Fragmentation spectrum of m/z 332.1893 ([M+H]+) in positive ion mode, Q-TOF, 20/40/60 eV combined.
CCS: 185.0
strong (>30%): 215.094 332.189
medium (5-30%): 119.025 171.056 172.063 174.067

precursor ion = C17H23FN5O+
formula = C17H22FN5O
smiles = Cc1cc(C)n(-c2ccc(NC(=O)N3CCCC(C)(F)C3)cn2)n1
